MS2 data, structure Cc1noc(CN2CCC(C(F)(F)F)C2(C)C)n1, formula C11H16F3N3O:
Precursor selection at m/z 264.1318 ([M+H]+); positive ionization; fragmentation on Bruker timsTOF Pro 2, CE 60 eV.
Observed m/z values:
- 109.0457 | 1000
- 91.0548 | 807 (C7H7+)
- 111.0610 | 541 (C7H8F+)
- 85.0456 | 309 (C5H6F+)
- 77.0395 | 282
- 140.0877 | 225
- 95.0287 | 196
- 103.0358 | 172 (C5H5F2+)
- 93.0703 | 162 (C7H9+)
- 83.0303 | 158
- 160.0922 | 135
- 180.1020 | 132 (C8H13F3N+)
- 96.0375 | 123
- 74.0402 | 112
- 120.0807 | 112
- 77.0215 | 108 (C3H3F2+)
- 79.0558 | 92
- 87.0610 | 86 (C5H8F+)
- 131.0679 | 79 (C7H9F2+)
- 92.0499 | 78
CCS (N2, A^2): 153.0
